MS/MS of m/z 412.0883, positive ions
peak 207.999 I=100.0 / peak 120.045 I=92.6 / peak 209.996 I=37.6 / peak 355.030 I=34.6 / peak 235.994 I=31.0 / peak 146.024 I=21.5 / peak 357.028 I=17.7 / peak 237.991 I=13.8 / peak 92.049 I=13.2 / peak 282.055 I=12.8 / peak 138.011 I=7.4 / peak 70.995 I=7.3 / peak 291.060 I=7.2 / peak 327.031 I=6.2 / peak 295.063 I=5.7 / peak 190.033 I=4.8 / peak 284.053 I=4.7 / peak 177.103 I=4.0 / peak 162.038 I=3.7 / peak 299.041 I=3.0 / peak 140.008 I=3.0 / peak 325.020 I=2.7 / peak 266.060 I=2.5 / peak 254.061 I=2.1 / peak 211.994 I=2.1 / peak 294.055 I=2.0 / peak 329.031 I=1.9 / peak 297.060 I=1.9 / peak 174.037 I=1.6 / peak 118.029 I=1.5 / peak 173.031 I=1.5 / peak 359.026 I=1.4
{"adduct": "[M+H]+", "formula": "C21H18ClN3O2S", "precursor_ion": "C21H19ClN3O2S+", "fragments": "355.030 C18H12ClN2O2S+; 235.994 C11H7ClNOS+; 207.999 C10H7ClNS+; 146.024 C8H4NO2+; 120.045 C7H6NO+", "name": "3-{2-[2-(2-chlorophenyl)-1,3-thiazol-4-yl]acetamido}-N-cyclopropylbenzamide", "smiles": "O=C(Cc1csc(-c2ccccc2Cl)n1)Nc1cccc(C(=O)NC2CC2)c1", "instrument": "Bruker timsTOF Pro 2", "collision_energy": "40 eV", "ccs": "192.2"}
